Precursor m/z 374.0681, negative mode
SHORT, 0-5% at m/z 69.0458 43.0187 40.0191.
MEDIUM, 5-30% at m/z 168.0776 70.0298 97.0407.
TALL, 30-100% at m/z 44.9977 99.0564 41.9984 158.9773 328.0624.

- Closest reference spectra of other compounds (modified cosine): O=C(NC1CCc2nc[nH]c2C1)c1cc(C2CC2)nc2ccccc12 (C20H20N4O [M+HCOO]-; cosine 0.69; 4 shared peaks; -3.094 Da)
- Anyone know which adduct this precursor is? [M+HCOO]-
- Give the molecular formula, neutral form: C14H17Cl2N3O2
- Which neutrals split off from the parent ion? CH2O2 (formic acid from the adduct) to 328.0624
- Which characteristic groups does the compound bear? lactam, urea, benzene ring, piperazine, aryl chloride
- Candidate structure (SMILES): CC(Cc1ccc(Cl)cc1Cl)NC(=O)N1CCNC(=O)C1
- Instrument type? Orbitrap ID-X, MSn scans merged into one pseudo-MS2
- Energy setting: NCE 15/20/40/60 merged
